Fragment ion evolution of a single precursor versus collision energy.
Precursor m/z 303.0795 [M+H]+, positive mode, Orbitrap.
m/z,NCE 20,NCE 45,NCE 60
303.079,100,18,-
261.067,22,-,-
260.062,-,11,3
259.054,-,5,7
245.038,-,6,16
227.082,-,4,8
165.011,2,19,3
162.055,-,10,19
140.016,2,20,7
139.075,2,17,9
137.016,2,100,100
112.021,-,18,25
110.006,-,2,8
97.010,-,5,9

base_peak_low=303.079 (C15H15N2O3S+); base_peak_high=137.016 (C6H5N2S+)
Question: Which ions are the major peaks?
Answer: 261.067 C13H13N2O2S+, 260.062 C13H12N2O2S+, 245.038 C12H9N2O2S+, 165.011 C7H5N2OS+, 139.075 C8H11O2+, 137.016 C6H5N2S+
Question: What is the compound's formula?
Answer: C15H14N2O3S
Question: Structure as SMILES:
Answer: COc1ccc(Nc2nc(-c3ccoc3)cs2)c(OC)c1
